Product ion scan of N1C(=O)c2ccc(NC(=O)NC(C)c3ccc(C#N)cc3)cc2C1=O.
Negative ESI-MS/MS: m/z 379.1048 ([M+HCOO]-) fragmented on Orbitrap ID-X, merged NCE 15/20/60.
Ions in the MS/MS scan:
big peaks (30-100%) | 161.0350, 333.0989
mid-size peaks (5-30%) | 117.0453
